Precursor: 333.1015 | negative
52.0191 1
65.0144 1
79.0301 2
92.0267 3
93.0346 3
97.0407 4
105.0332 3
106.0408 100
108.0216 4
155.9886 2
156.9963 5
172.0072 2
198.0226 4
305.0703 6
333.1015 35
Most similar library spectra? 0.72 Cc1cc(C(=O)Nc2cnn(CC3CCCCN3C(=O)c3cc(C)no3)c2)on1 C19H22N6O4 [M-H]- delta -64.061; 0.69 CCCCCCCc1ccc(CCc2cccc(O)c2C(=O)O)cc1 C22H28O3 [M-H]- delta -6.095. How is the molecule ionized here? [M-H]-. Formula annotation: C15H18N4O3S. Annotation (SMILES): CCOc1ccccc1S(=O)(=O)NCCn1ccn2nccc12. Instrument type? Orbitrap ID-X, MSn scans merged into one pseudo-MS2. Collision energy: NCE 20/30/40/60 merged.
